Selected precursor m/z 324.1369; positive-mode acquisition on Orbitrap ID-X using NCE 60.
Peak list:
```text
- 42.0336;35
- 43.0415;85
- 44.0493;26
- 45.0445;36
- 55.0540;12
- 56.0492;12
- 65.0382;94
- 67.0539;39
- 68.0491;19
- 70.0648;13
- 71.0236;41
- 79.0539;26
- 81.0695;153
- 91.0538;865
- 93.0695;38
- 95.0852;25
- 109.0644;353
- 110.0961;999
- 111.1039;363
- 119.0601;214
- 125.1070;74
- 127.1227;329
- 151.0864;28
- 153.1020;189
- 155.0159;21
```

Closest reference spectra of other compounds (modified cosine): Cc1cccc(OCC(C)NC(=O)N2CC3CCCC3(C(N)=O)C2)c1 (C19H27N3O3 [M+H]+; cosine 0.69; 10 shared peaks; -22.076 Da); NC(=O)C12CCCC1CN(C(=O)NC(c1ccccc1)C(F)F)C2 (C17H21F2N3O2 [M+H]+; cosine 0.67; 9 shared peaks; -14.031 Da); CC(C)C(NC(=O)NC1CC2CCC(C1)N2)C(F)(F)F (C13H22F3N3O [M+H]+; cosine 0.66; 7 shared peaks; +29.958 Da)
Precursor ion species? [M+H]+
Formula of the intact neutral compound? C15H21N3O3S
Moieties: sulfonamide; urea; benzene ring; pyrrolidine
Substance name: gliclazide
Structure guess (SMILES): Cc1ccc(S(=O)(=O)NC(=O)NN2CC3CCCC3C2)cc1
